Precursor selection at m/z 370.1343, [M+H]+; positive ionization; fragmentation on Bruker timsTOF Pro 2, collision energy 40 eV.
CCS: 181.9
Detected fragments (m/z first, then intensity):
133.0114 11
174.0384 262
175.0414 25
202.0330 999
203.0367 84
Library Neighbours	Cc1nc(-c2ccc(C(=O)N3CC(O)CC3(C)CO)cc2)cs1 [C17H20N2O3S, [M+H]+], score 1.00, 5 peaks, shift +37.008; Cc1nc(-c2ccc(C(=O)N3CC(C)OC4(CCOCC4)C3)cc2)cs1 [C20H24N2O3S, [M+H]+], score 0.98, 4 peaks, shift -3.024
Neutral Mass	369.1259
Formula	C18H19N5O2S
Groups	amide, benzene ring, piperidine, thiazole
Smiles	Cc1nc(-c2ccc(C(=O)N3CCCCC3c3nc(=O)[nH][nH]3)cc2)cs1
